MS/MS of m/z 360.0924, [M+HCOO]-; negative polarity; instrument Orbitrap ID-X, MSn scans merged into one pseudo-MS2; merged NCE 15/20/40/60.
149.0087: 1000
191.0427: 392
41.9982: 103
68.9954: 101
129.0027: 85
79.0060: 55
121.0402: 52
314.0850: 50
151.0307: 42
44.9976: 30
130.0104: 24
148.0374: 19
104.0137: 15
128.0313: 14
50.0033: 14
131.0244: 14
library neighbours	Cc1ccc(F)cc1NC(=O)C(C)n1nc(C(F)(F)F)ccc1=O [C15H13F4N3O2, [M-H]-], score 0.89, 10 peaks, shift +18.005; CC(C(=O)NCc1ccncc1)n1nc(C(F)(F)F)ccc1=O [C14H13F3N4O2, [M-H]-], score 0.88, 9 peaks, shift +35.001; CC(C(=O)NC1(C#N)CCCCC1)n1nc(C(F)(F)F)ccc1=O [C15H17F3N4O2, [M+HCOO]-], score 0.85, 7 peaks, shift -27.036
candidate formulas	C12H12F3N5O2 (-0.4 ppm), C17H15ClFN3 (+1.1 ppm), C14H16ClF2N3O (-2.5 ppm), C15H11F2N5O (+3.3 ppm), C17H17NO3S (+4.1 ppm); 24 CHNOPSFCl formulas within 5 ppm
formula	C12H12F3N5O2
fragments	79.0060 C4HNO-, 68.9954 CF3-, 41.9982 CNO-
smiles	n1(C(C)C(=O)Nc2cnn(C)c2)nc(C(F)(F)F)ccc1=O
